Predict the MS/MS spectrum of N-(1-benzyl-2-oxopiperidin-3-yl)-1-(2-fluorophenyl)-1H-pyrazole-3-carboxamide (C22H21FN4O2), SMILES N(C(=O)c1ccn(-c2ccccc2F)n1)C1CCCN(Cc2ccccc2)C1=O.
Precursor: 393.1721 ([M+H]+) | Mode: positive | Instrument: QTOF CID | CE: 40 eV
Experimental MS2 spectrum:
mass       Relative
91.0550    999
189.0461   838
160.1124   248
188.1073   65
188.0622   59
279.0933   43
110.0603   28
134.0405   27
113.0716   22
CCS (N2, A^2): 199.1
